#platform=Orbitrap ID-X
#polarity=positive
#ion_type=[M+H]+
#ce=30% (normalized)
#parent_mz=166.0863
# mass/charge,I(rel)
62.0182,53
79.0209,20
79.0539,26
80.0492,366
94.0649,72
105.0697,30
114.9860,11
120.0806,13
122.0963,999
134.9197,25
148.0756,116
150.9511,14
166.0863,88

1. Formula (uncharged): C9H11NO2
2. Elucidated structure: O=C(O)c1cc2n(c1)CCCC2
3. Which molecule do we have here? 5,6,7,8-tetrahydroindolizine-2-carboxylic acid
